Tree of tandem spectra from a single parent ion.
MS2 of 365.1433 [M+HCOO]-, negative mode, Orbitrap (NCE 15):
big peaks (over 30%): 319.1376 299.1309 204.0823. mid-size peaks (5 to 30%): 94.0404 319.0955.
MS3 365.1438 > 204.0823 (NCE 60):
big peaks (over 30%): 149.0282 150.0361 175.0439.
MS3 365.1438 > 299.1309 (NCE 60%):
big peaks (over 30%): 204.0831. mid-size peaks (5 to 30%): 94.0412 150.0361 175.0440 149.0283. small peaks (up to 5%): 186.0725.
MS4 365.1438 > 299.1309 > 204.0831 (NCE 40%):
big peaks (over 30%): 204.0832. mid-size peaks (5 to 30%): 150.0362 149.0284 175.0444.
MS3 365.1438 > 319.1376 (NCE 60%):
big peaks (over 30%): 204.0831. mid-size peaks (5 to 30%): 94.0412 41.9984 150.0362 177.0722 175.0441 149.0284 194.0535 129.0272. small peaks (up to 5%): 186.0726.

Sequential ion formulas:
C17H19F2N4O3- -(CH3FO2)-> C16H16FN4O- -(C4H5N3)-> C12H11FNO-
C17H19F2N4O3- -(CH2O2)-> C16H17F2N4O-
1. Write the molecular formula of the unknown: C16H18F2N4O
2. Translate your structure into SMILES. CC(NC(=O)C1(c2ccc(F)cc2F)CCCC1)c1ncn[nH]1
